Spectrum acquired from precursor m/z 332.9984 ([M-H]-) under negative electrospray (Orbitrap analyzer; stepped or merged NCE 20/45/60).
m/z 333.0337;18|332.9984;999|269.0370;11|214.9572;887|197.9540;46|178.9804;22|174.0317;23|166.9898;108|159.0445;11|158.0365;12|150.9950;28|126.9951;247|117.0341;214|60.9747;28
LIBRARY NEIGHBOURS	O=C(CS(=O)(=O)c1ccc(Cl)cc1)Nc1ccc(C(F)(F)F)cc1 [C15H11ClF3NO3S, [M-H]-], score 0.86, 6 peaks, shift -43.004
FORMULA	C16H11ClO4S
SMILES	O=C(CS(=O)(=O)c1ccc(Cl)cc1)c1cc2ccccc2o1
